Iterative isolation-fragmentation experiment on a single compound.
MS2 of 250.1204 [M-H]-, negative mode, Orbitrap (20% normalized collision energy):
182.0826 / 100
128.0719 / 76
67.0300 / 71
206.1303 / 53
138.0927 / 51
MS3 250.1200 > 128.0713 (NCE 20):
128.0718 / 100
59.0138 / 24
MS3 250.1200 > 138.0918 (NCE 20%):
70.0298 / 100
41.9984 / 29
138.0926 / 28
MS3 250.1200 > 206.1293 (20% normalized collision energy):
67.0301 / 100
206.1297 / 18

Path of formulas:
C12H16N3O3- -(C6H6N2O)-> C6H10NO2-
C12H16N3O3- -(C4H4N2O2)-> C8H12NO-
C12H16N3O3- -(CO2)-> C11H16N3O-
Question: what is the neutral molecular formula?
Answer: C12H17N3O3
Question: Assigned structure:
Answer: c1cnn(CCC(=O)N2CCCC2CC(=O)O)c1
